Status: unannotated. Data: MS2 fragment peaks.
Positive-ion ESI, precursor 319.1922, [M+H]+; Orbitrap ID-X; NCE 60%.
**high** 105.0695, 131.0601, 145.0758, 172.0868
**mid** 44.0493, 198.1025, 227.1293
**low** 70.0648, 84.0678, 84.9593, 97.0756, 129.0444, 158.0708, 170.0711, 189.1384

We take [M+H]+, so the intact neutral weighs 319.1922 - 1.0073 = 318.1849 Da.
Got 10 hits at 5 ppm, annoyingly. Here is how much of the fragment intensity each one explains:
C20H22N4 +1.5 ppm, 99%
C17H23FN4O -2.1 ppm, 99%
C10H20F2N10 +2.8 ppm, 29%
C12H26N6O2S +3.5 ppm, 22%
C19H27ClN2 -4.3 ppm, 53%
Equal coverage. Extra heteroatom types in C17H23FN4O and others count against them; C20H22N4 stands (+1.5 ppm, RDBE 12).
What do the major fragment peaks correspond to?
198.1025 C12H12N3+, loss of C8H11N
172.0868 C10H10N3+, loss of C10H13N
131.0601 C8H7N2+, loss of C12H16N2
105.0695 C8H9+, loss of C12H14N4
44.0493 C2H6N+, loss of C18H17N3
Rough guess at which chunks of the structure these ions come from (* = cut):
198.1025 *CCN(CC*)c1ncnc2ccccc12
131.0601 *c1ncnc2ccccc12
105.0695 *CCc1ccccc1
So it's c1ccc(CCN2CCN(c3ncnc4ccccc34)CC2)cc1, which fits C20H22N4.
